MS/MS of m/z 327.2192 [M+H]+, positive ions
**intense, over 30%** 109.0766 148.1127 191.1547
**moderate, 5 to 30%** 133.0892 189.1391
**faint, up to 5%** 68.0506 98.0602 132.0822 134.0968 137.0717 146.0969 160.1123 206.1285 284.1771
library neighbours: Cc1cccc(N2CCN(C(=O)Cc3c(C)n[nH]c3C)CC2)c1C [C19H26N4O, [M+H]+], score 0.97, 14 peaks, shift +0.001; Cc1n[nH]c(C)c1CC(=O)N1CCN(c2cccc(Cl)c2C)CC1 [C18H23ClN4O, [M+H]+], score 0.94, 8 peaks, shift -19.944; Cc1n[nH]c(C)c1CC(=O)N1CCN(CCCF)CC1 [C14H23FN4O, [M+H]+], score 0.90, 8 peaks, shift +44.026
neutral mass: 326.2107
formula: C19H26N4O
fragments: 191.1547 C12H19N2+; 189.1391 C12H17N2+; 148.1127 C10H14N+; 133.0892 C9H11N+; 109.0766 C6H9N2+
smiles: Cc1ccc(C)c(N2CCN(C(=O)Cc3c(C)n[nH]c3C)CC2)c1
name: 2-(3,5-dimethyl-1H-pyrazol-4-yl)-1-[4-(2,5-dimethylphenyl)piperazin-1-yl]ethan-1-one
instrument: Bruker timsTOF Pro 2
collision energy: 40 eV
ccs: 197.1
